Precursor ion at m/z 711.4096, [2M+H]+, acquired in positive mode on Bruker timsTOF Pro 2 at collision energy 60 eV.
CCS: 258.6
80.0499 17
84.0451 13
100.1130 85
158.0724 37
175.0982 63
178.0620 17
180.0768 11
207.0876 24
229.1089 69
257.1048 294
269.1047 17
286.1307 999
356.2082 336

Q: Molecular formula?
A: C19H25N5O2
Q: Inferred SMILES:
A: CCC(CC)N1CC(C(=O)Nc2cnn(Cc3ccncc3)c2)CC1=O
Q: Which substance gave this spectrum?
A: 5-oxo-1-(pentan-3-yl)-N-{1-[(pyridin-4-yl)methyl]-1H-pyrazol-4-yl}pyrrolidine-3-carboxamide
